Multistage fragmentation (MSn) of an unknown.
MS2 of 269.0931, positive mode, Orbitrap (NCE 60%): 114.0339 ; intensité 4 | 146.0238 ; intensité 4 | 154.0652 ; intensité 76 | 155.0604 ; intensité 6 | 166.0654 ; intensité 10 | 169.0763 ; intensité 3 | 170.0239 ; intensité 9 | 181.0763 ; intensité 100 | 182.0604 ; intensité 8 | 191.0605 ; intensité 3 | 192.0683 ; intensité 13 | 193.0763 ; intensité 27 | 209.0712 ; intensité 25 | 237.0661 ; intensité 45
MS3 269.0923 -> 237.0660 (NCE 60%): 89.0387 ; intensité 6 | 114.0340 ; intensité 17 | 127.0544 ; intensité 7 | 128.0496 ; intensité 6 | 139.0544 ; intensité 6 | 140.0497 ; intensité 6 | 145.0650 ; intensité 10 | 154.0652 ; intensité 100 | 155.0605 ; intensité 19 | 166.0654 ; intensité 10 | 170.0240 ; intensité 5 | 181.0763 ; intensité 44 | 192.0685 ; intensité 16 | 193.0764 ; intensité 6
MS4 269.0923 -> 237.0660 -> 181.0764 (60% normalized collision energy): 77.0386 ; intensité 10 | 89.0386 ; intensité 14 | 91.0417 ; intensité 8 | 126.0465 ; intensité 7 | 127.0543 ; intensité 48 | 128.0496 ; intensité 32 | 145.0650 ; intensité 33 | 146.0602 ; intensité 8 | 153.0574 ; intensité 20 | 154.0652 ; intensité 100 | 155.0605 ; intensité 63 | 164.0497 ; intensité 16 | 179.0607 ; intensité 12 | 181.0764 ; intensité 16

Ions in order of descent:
C15H13N2O3+ -(CH4O)-> C14H9N2O2+ -(C2O2)-> C12H9N2+
Give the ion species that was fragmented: [M+H]+. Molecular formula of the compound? C15H12N2O3. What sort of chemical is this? Isoquinolones and derivatives. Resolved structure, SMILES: COC(=O)c1[nH]c(=O)c2ccccc2c1-c1ccc[nH]1.
